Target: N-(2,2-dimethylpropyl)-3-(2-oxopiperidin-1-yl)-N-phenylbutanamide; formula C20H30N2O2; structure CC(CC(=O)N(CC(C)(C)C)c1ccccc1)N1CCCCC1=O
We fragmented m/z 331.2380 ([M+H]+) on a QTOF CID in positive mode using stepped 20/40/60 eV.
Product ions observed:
#MZ	I(rel)
98.097	12
100.076	27
126.092	45
162.092	3
168.103	100
